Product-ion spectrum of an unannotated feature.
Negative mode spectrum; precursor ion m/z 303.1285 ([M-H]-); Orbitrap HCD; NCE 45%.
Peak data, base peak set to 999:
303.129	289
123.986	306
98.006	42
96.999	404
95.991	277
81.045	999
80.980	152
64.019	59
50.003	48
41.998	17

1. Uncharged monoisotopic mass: 304.1358
2. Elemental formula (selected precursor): C15H19N4OS-
3. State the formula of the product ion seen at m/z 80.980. C4HS-
4. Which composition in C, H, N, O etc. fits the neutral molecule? C15H20N4OS
5. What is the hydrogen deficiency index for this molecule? 8
6. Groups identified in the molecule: urea; piperidine; thiophene; imidazole
7. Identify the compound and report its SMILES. Cc1nccn1CC1CCN(C(=O)Nc2cccs2)CC1
